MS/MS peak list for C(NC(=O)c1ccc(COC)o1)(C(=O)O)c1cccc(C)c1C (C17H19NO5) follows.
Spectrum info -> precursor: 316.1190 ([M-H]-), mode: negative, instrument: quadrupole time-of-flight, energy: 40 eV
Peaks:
**tall [> 30 %]** 111.0444 [C6H7O2-]
**medium [5–30 %]** 87.0422; 93.0338 [C6H5O-]; 199.1010 [C13H13NO-]
**short [≤ 5 %]** 200.1086 [C13H14NO-]
Collision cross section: 269.6
